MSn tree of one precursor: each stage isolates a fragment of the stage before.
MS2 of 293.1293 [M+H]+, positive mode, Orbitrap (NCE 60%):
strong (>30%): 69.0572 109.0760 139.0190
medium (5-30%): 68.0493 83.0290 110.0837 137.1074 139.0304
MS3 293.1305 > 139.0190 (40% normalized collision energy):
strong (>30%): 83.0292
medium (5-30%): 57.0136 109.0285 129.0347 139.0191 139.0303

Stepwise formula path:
C15H18FN2O3+ -(C8H14N2O)-> C7H4FO2+
1. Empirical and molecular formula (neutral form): C15H17FN2O3
2. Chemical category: Benzoic acids and derivatives
3. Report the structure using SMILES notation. Cc1n[nH]c(C)c1CCCOc1cc(C(=O)O)ccc1F
4. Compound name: Acoramidis
